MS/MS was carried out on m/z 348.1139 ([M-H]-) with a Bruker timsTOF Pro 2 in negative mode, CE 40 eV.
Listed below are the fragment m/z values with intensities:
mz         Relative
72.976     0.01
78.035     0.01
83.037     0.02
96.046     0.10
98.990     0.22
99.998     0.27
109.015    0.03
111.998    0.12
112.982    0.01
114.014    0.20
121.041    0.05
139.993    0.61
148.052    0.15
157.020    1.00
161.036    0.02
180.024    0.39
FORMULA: C15H19N5O3S
SMILES: S(CC(=O)NC(=O)NC1CCCC1)c1nncn1Cc1ccco1
